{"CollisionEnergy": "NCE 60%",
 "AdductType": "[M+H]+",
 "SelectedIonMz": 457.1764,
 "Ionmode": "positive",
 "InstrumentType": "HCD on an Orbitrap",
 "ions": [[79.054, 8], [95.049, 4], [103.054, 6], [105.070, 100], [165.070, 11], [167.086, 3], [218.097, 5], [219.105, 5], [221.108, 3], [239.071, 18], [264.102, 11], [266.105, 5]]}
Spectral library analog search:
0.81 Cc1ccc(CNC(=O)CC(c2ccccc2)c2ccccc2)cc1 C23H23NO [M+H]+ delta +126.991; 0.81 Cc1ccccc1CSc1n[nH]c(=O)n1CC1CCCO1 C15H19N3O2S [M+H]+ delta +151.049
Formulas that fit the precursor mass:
C27H24N2O5 (+1.3 ppm), C13H28ClF3N6O6 (-4.3 ppm), C12H28F4N8O2S2 (-4.7 ppm); 126 CHNOPSFCl formulas within 5 ppm
Predicted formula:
C27H24N2O5
What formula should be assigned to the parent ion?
C27H25N2O5+
MS2 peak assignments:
264.102 C17H14NO2+; 165.070 C13H9+; 105.070 C8H9+; 103.054 C8H7+; 79.054 C6H7+
Assign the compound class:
Biphenyls and derivatives
Any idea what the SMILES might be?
Cc1noc(-c2ccc(-c3ccc(CC(=O)O)cc3)cc2)c1NC(=O)OC(C)c1ccccc1
